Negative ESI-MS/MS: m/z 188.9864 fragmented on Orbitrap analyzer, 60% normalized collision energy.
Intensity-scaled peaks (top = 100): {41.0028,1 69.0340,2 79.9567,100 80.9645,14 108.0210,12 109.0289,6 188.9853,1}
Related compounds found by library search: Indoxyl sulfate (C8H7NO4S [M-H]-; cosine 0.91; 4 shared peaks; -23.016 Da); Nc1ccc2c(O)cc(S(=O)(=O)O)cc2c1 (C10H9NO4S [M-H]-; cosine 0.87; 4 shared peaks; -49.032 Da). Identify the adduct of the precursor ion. [M-H]-. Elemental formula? C6H6O5S. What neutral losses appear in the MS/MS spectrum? O3S (sulfur trioxide) to 109.0289. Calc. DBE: 4. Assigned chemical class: Benzenoids > Benzene and substituted derivatives > Benzenesulfonic acids and derivatives. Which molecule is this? 2,5-Dihydroxybenzenesulfonic Acid. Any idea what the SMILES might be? O=S(=O)(O)c1cc(O)ccc1O.
